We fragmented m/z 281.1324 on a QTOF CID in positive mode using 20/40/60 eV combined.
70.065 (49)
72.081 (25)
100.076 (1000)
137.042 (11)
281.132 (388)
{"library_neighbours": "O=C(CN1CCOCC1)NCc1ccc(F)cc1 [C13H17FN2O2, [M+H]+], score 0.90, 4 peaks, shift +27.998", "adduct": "[M+H]+", "neutral_mass": "280.1245", "formula": "C14H20N2O2S", "fragments": "100.076 C5H10NO+; 70.065 C4H8N+", "diagnostic_ions": "100.076 = methylene-morpholinium; 70.065 = pyrrolinium (proline/pyrrolidine immonium)", "groups": "amide; tertiary amine; morpholine; pyrrolidine; thiophene", "name": "2-(morpholin-4-yl)-1-[2-(thiophen-2-yl)pyrrolidin-1-yl]ethan-1-one", "smiles": "C1(c2cccs2)CCCN1C(=O)CN1CCOCC1"}
